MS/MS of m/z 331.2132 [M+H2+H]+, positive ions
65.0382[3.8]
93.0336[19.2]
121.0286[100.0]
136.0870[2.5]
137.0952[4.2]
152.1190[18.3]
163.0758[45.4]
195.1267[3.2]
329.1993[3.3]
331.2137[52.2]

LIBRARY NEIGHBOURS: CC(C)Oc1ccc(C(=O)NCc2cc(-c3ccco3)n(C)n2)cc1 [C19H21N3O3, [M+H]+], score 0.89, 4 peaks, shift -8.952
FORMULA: C18H24N4O2
GROUPS: amide, benzene ring, piperidine
SMILES: CCCOc1ccc(C(=O)N2CCCC(c3nncn3C)C2)cc1
INSTRUMENT: Bruker timsTOF Pro 2
COLLISION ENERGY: 20/40/60 eV combined
CCS: 189.4
